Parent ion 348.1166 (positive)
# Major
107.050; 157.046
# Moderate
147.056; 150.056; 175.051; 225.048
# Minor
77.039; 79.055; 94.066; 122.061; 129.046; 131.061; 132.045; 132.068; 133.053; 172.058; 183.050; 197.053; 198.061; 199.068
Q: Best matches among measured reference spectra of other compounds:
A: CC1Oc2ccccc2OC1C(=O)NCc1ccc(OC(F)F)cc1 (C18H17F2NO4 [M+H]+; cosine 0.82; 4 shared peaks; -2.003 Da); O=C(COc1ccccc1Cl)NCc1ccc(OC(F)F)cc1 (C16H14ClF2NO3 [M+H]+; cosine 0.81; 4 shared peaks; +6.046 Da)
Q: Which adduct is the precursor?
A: [M+H]+
Q: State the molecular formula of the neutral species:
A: C17H15F2N3O3
Q: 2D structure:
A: FC(F)Oc1ccc(Cc2noc(-c3noc4c3CCCC4)n2)cc1
Q: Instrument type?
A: Bruker timsTOF Pro 2
Q: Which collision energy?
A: 40 eV
Q: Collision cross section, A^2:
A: 182.1
